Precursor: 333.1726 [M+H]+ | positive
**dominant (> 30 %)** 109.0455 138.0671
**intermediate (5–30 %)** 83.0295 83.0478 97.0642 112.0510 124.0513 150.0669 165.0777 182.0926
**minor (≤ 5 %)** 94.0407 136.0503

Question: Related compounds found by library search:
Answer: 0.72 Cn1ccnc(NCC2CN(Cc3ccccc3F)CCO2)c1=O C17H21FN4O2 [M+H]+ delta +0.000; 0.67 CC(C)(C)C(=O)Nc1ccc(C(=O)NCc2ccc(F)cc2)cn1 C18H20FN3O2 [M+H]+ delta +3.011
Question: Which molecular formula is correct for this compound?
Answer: C17H21FN4O2
Question: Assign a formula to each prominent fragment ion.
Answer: 182.0926 C8H12N3O2+; 136.0503 C6H6N3O+; 109.0455 C7H6F+
Question: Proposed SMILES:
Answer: N1(c2cncc(OCCO)n2)CCN(Cc2cccc(F)c2)CC1
Question: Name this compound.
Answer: 2-[(6-{4-[(3-fluorophenyl)methyl]piperazin-1-yl}pyrazin-2-yl)oxy]ethan-1-ol
Question: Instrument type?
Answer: Bruker timsTOF Pro 2
Question: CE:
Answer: 60 eV
Question: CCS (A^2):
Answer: 177.4
